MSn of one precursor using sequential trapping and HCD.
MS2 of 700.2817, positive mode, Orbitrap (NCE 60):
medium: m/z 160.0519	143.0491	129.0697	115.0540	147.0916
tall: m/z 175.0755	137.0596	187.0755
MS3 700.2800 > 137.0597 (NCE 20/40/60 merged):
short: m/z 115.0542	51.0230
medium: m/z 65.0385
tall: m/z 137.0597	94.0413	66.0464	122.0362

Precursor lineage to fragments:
C32H46NO16+ -(C24H37NO14)-> C8H9O2+
What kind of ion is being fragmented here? [M+NH4]+
What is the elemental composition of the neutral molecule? C32H42O16
Class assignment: Lignan glycosides
Identify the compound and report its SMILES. COc1cc(C2OCC3C(c4ccc(OC5OC(CO)C(O)C(O)C5O)c(OC)c4)OCC23)ccc1OC1OC(CO)C(O)C(O)C1O
Identify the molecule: Pinoresinol diglucoside
